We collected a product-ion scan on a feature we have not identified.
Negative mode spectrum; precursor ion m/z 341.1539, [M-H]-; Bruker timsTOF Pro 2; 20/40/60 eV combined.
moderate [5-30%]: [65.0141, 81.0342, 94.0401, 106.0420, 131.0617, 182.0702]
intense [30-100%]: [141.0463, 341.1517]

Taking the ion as [M-H]-, the neutral mass is 341.1539 + 1.0073 = 342.1612 Da.
Mass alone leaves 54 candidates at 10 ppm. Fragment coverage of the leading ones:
C19H23ClN4 +0.2 ppm, 100%
C14H20F2N6O2 -1.2 ppm, 100%
C17H19FN6O +2.2 ppm, 100%
C17H22N6S -4.4 ppm, 100%
C20H18N6 +5.5 ppm, 100%
On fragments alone C17H19FN6O and C20H18N6 are a draw. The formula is C17H19FN6O (+2.2 ppm, RDBE 11).
How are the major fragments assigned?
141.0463 C9H5N2-, loss of C8H13FN4O
94.0401 C4H4N3-, loss of C13H14FN3O
81.0342 C5H5O-, loss of C12H13FN6
65.0141 C3HN2-, loss of C14H17FN4O
Explained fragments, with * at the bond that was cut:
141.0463 *c1ccn(-c2ccccc2*)n1
94.0401 *CC(*)c1ncn[nH]1
65.0141 *c1ccn(*)n1
All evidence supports C17H19FN6O with the connectivity COC1CC(c2ncn[nH]2)N(Cc2ccn(-c3ccccc3F)n2)C1.
